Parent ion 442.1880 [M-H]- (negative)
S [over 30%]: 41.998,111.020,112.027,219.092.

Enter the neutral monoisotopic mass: 443.1957
Formulas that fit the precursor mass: C25H25N5O3 (-1.0 ppm), C18H30F4N3O3P (-1.8 ppm), C13H28F2N9O4P (-3.9 ppm), C16H31ClF5N3O3 (-4.8 ppm); 68 CHNOPSFCl formulas within 5 ppm
State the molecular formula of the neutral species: C25H25N5O3
Peak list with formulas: 219.092 C15H11N2-, 111.020 C4H3N2O2-, 41.998 CNO-
Which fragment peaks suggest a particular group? 41.998 = cyanate
Which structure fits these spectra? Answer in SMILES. Cc1ccc2nc(-c3cccnc3)cc(C(=O)N3CCCC3CC3(C)NC(=O)NC3=O)c2c1
Instrument: Orbitrap ID-X
CE: 60% (normalized)
